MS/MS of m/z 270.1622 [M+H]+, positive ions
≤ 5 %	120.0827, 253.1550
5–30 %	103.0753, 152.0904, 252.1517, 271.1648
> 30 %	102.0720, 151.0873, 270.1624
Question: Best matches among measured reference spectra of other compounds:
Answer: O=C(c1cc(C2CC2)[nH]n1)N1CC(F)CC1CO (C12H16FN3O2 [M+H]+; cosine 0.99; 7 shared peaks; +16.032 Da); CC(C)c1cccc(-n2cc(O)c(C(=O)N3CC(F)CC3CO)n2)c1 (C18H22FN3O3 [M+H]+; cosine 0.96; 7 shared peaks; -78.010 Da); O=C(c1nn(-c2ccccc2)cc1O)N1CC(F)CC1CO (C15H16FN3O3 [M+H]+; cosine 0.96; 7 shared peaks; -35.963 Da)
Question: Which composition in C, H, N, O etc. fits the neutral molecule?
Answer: C13H20FN3O2
Question: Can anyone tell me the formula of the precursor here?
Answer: C13H21FN3O2+
Question: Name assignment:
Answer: [(2S,4S)-1-(3-tert-butyl-1H-pyrazole-5-carbonyl)-4-fluoropyrrolidin-2-yl]methanol
Question: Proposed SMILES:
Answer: CC(C)(C)c1cc(C(=O)N2CC(F)CC2CO)[nH]n1
Question: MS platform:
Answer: Bruker timsTOF Pro 2
Question: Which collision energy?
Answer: 20 eV
Question: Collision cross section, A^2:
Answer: 164.5
